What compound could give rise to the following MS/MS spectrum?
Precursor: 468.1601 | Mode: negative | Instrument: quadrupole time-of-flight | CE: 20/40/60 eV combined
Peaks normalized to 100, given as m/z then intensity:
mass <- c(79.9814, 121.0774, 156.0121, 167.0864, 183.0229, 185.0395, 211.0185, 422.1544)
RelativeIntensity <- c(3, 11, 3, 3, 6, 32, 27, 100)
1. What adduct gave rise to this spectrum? [M+HCOO]-
2. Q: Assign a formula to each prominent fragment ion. 422.1544 C23H24N3O3S-; 211.0185 C8H7N2O3S-; 183.0229 C7H7N2O2S-; 121.0774 C7H9N2-
3. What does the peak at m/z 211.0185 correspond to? C8H7N2O3S-
4. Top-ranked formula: C23H25N3O3S
5. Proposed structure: c1c(CNC(=O)NCCC(c2ccccc2)c2ccccc2)cccc1S(N)(=O)=O
